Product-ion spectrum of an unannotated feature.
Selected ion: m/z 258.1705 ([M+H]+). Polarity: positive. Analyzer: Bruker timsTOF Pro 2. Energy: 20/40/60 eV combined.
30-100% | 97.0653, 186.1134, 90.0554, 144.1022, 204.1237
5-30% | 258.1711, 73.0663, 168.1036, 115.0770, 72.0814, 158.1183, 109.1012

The [M+H]+ assignment implies a neutral mass of 258.1705 - 1.0073 = 257.1632 Da.
The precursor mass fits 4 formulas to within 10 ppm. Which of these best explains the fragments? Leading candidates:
C13H23NO4 +2.0 ppm, 100%
C14H19N5 -3.2 ppm, 40%
C11H20FN5O -7.6 ppm, 61%
The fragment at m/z 168.1036 argues against C11H20FN5O, since only C13H23NO4 gives a fit, namely C9H14NO2+.
Looks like C13H23NO4 is the answer: fragments fit, +2.0 ppm, RDBE 3.
Reading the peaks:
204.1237 C9H18NO4+, loss of C4H6
186.1134 C9H16NO3+, loss of C4H8O
144.1022 C7H14NO2+, loss of C6H10O2
97.0653 C6H9O+, loss of C7H15NO3
90.0554 C3H8NO2+, loss of C10H16O2
Interpreted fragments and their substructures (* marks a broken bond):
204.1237 *OC(C)C(=O)NC(C)(CC)CC(=O)O
186.1134 *C(C)C(=O)NC(C)(CC)CC(=O)O
144.1022 *NC(=O)C(C)OCC1CC1
97.0653 *C(C)OCC1CC1
Compound: O=C(NC(C)(CC)CC(=O)O)C(C)OCC1CC1; Formula: C13H23NO4
